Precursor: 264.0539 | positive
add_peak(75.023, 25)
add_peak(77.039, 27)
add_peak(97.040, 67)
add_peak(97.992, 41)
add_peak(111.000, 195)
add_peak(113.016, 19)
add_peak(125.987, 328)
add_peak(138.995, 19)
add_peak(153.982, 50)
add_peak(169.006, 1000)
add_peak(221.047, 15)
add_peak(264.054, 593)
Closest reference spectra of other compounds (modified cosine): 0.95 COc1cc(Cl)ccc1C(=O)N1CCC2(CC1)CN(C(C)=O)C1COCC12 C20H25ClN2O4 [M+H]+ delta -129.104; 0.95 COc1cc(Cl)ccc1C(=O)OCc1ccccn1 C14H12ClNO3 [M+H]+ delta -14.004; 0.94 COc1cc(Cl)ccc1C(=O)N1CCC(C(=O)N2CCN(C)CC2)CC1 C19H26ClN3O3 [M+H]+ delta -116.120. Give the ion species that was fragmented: [M+H]+. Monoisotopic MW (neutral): 263.0462. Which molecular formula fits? C12H10ClN3O2. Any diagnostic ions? 77.039 = phenyl. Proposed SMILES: COc1cc(Cl)ccc1C(=O)Nc1cnccn1. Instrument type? Bruker timsTOF Pro 2. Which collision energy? stepped 20/40/60 eV. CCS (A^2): 160.2.
